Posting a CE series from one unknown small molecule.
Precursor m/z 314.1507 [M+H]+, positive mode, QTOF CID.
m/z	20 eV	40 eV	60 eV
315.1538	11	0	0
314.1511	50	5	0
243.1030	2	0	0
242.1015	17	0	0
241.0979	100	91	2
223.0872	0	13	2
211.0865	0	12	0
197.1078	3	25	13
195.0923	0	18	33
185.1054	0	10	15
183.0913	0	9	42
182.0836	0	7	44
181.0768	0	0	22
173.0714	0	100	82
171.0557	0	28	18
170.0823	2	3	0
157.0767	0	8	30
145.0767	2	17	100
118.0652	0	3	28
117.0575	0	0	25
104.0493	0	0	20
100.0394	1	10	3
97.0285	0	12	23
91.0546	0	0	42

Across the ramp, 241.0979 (C14H13N2O2+) is the base peak at the low end and 145.0767 (C9H9N2+) at the high end.
1. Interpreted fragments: 241.0979 C14H13N2O2+, 223.0872 C14H11N2O+, 211.0865 C13H11N2O+, 197.1078 C13H13N2+, 195.0923 C13H11N2+, 183.0913 C12H11N2+, 181.0768 C12H9N2+, 173.0714 C10H9N2O+
2. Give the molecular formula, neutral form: C17H19N3O3
3. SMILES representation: O=C(C1CCOC1c1nccn1-c1ccccc1)N1CC(O)C1
